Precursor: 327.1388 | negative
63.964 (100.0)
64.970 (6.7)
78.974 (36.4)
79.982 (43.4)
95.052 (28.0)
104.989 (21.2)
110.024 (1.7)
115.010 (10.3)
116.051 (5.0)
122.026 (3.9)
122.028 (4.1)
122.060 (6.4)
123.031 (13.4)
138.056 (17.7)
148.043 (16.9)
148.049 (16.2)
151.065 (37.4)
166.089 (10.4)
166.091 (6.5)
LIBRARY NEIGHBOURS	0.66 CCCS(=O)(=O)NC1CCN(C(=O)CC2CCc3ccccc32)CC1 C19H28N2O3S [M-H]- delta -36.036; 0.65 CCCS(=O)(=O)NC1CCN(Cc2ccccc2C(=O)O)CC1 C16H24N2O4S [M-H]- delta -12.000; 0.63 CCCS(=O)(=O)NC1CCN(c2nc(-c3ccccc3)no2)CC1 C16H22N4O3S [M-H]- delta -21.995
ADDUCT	[M-H]-
NEUTRAL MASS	328.1457
FORMULA	C15H24N2O4S
SMILES	CCCS(=O)(=O)NC1CCN(C(=O)c2ccoc2CC)CC1
INSTRUMENT	Bruker timsTOF Pro 2
COLLISION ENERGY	60 eV
CCS	183.6
